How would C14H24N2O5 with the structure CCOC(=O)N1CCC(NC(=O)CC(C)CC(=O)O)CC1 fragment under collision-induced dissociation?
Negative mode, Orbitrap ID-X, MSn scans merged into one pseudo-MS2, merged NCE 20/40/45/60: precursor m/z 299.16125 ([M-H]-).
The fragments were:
41.99835	31
43.01875	2
44.01400	2
67.01885	3
70.02974	2
83.05007	5
84.04549	6
99.08151	3
100.07677	34
110.06123	2
125.07196	19
126.09238	11
167.11891	12
181.13453	2
183.15004	100
239.13978	53
255.17102	81
299.16040	49
